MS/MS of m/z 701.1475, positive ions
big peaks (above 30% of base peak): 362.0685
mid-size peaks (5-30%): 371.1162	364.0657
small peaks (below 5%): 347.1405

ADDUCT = [2M+Na]+
FORMULA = C16H13N5O2S
PRECURSOR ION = C32H26N10NaO4S2+
INSTRUMENT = Bruker timsTOF Pro 2
COLLISION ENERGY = 20/40/60 eV combined
CCS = 252.3
